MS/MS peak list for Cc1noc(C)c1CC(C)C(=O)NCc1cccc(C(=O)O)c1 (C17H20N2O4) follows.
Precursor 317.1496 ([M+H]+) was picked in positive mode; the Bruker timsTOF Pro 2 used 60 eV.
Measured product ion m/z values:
68.049 [30](C4H6N+) 77.039 [97](C6H5+) 79.054 [55](C6H7+) 89.038 [35](C7H5+) 90.046 [14](C7H6+) 91.054 [47](C7H7+) 96.081 [20](C6H10N+) 106.065 [18](C7H8N+) 107.050 [43](C7H7O+) 110.060 [27](C6H8NO+) 115.054 [33] 130.066 [17](C9H8N+) 131.073 [22](C9H9N+) 135.044 [100](C8H7O2+) 138.092 [15](C8H12NO+) 144.081 [51](C10H10N+) 154.065 [20](C11H8N+) 156.081 [16](C11H10N+) 168.081 [22] 170.098 [16]
CCS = 165.4
